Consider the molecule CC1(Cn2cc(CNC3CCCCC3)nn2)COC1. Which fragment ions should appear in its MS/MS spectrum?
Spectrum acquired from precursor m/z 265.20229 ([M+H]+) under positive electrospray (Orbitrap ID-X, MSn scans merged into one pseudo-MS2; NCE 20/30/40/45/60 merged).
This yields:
```text
(42.03383 10) C2H4N+
(43.01781 10) C2H3O+
(55.05412 20) C4H7+
(66.03368 17)
(68.04933 42) C4H6N+
(70.06497 15) C4H8N+
(136.11200 34)
(138.09126 49)
(142.12249 94)
(150.10248 25) C8H12N3+
(155.11781 12)
(183.12412 20) C8H15N4O+
(237.19632 16)
(265.20235 100) C14H25N4O+
```
